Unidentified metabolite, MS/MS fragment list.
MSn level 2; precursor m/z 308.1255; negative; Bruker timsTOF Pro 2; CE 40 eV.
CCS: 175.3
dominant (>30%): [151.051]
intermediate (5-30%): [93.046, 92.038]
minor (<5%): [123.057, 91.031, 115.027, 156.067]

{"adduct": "[M-H]-", "formula": "C14H19N3O5", "rdbe": "7", "smiles": "COC(=O)c1cccc(NC(=O)CN2CC(O)CC(O)C2)n1", "name": "methyl 6-{2-[(3R,5S)-3,5-dihydroxypiperidin-1-yl]acetamido}pyridine-2-carboxylate"}
